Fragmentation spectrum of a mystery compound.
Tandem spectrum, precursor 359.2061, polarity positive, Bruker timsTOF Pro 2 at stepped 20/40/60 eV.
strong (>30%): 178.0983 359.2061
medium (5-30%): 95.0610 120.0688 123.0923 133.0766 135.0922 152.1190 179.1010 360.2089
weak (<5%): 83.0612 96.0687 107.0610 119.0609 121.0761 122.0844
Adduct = [M+H]+
Formula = C17H25F3N4O
Smiles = Cn1ccnc1C1CCN(C(=O)NCC2CCCCC2C(F)(F)F)C1
Name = 3-(1-methyl-1H-imidazol-2-yl)-N-{[(1S,2R)-2-(trifluoromethyl)cyclohexyl]methyl}pyrrolidine-1-carboxamide
